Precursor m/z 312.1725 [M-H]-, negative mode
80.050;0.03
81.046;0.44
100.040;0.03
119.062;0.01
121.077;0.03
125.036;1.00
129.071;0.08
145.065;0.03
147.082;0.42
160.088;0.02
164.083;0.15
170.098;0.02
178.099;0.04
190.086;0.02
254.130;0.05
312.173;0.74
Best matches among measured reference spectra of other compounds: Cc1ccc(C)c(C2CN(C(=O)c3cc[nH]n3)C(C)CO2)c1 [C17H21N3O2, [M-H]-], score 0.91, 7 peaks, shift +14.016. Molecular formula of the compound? C18H23N3O2. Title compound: 2-(2,5-dimethylphenyl)-5-methyl-4-(3-methyl-1H-pyrazole-5-carbonyl)morpholine. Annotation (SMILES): Cc1ccc(C)c(C2CN(C(=O)c3cc(C)n[nH]3)C(C)CO2)c1. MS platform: Bruker timsTOF Pro 2. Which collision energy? 20/40/60 eV combined. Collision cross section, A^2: 178.5.
